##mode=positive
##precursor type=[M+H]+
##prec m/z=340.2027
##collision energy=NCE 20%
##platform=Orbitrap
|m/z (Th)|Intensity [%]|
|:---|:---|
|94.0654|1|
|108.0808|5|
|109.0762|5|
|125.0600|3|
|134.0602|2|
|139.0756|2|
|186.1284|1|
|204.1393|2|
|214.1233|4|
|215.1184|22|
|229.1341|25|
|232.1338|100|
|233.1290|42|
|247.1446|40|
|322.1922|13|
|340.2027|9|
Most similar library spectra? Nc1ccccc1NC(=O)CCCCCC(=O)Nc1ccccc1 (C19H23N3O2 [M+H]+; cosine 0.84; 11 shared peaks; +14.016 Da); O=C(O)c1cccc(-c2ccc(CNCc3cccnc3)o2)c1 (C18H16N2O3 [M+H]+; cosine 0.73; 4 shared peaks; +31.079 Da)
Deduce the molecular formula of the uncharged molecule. C20H25N3O2
Deduce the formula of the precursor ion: C20H26N3O2+
